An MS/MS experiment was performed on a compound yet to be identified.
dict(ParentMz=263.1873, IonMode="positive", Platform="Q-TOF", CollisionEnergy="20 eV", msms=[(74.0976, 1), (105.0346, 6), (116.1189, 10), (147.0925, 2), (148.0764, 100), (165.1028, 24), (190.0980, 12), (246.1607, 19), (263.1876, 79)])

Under [M+H]+, neutral M equals 263.1873 - 1.0073 = 262.1800 Da.
Candidates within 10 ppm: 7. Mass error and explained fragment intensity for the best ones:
C11H23FN4O2 -1.8 ppm, 6%
C14H22N4O +2.5 ppm, 96%
C12H27N2O2P -3.8 ppm, 3%
C7H19FN10 +8.4 ppm, 6%
m/z 148.0764 fits C9H10NO+ from C14H22N4O but has no sub-formula in C7H19FN10.
Best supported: C14H22N4O, mass error +2.5 ppm, RDBE 6.
Fragment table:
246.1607 C14H20N3O+, loss of ammonia (H3N)
190.0980 C10H12N3O+, loss of C4H11N
148.0764 C9H10NO+, loss of C5H13N3
116.1189 C5H14N3+, loss of C9H9NO
105.0346 C7H5O+, loss of C7H18N4; benzoyl
Matched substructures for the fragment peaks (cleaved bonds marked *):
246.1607 *C(=NCCNC(=O)c1ccccc1)NC(C)CC
190.0980 *C(N)=NCCNC(=O)c1ccccc1
148.0764 *CCNC(=O)c1ccccc1
116.1189 *N=C(N)NC(C)CC
Record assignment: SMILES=CCC(C)NC(N)=NCCNC(=O)c1ccccc1; formula=C14H22N4O
